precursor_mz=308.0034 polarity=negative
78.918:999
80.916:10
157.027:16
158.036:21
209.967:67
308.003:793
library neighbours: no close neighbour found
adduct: [M-H]-
neutral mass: 309.0113
formula: C12H12BrN3O2
precursor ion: C12H11BrN3O2-
smiles: O1CCCC1C(=O)Nc1ncc2[nH]ccc2c1Br
instrument: Bruker timsTOF Pro 2
collision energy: 20/40/60 eV combined
ccs: 168.1
